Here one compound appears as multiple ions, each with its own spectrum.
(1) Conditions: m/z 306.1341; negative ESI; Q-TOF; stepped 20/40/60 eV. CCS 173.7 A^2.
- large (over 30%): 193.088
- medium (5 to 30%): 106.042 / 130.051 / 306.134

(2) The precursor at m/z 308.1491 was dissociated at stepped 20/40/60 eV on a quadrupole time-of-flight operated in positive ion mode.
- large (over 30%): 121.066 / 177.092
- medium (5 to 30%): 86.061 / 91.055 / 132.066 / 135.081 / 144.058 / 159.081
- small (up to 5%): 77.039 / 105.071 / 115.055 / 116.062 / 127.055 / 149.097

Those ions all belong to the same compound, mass 307.1414 from 306.1341 as [M-H]-; 307.1418 from 308.1491 as [M+H]+.
Question: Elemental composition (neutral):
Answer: C16H21NO5
Question: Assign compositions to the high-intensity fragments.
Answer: from the [M+H]+ precursor, 177.092 C11H13O2+, 144.058 C10H8O+, 135.081 C9H11O+, 132.066 C5H10NO3+, 121.066 C8H9O+
Question: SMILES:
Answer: COc1ccc(CCCC(=O)N2CCOCC2C(=O)O)cc1
